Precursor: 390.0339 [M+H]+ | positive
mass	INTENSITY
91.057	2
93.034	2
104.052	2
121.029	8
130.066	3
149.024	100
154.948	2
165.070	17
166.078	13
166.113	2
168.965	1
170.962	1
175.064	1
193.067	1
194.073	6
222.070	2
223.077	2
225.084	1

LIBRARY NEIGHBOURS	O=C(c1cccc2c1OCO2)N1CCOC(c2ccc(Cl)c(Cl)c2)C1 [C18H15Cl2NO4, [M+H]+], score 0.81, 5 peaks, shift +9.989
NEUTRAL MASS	389.0263
FORMULA	C18H16BrNO4
FRAGMENTS	149.024 C8H5O3+; 121.029 C7H5O2+
SMILES	O=C(c1cccc2c1OCO2)N1CCOC(c2ccc(Br)cc2)C1
NAME	4-(1,3-dioxaindane-4-carbonyl)-2-(4-bromophenyl)morpholine
INSTRUMENT	Bruker timsTOF Pro 2
COLLISION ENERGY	60 eV
CCS	182.2
